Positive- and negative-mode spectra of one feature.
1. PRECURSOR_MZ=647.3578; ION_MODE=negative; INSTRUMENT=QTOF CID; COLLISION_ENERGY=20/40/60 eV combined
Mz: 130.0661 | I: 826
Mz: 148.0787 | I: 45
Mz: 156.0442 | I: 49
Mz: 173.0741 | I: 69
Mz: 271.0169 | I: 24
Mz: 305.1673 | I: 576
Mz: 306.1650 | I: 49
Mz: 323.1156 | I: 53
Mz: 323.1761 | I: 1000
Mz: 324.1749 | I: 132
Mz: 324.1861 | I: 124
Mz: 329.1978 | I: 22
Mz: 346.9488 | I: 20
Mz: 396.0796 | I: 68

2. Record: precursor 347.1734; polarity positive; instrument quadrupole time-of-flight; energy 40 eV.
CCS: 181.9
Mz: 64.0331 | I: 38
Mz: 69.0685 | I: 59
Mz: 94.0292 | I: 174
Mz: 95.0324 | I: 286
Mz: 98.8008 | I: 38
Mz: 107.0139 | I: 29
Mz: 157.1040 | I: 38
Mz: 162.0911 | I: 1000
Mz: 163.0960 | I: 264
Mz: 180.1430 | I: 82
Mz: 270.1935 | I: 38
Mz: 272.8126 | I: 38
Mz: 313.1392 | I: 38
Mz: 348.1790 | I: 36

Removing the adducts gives 324.1825 from 647.3578 as [2M-H]-, 324.1842 from 347.1734 as [M+Na]+.
Assigned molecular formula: C20H24N2O2. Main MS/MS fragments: from the [2M-H]- precursor, 323.1761 C20H23N2O2-, 305.1673 C20H21N2O-, 156.0442 C10H6NO-, 148.0787 C9H10NO-, 130.0661 C9H8N-. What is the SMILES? Cc1cc(C)cc(CCNC(=O)NC2c3ccccc3CC2O)c1.
